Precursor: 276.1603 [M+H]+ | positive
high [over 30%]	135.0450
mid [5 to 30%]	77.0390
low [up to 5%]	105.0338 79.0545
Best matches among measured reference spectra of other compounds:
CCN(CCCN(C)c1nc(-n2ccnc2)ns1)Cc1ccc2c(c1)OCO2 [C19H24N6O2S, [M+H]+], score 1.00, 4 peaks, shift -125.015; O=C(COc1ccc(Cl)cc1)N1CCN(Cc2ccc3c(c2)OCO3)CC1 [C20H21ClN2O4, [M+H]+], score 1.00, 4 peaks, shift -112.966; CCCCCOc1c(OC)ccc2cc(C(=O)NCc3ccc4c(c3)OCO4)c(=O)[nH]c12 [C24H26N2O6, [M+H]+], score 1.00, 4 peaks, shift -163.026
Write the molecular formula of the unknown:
C16H21NO3
Annotate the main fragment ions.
135.0450 C8H7O2+, 105.0338 C7H5O+, 77.0390 C6H5+
Degree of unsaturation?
7
Proposed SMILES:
C(NC1C2CCOC2C1(C)C)c1ccc2c(c1)OCO2
Known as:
N-[(1,3-dioxaindan-5-yl)methyl]-7,7-dimethyl-2-oxabicyclo[3.2.0]heptan-6-amine
Instrument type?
Bruker timsTOF Pro 2
CE:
20/40/60 eV combined
Collision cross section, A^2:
166.1
